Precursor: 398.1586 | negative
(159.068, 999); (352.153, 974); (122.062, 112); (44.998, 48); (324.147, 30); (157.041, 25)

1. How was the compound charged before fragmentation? [M+HCOO]-
2. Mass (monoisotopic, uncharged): 353.1600
3. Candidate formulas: C17H19N7O2 (+1.1 ppm), C14H20FN7O3 (-2.2 ppm), C13H27N3O6S (-4.7 ppm), C12H19F4N7O (+4.7 ppm); 28 CHNOPSFCl formulas within 5 ppm
4. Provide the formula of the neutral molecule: C17H19N7O2
5. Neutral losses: CH2O2 (formic acid from the adduct) to 352.153
6. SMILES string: O=C(Cc1ccc(-n2cnnn2)cc1)Nc1cnn(CC2CCCO2)c1
7. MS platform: Orbitrap ID-X
8. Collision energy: NCE 20
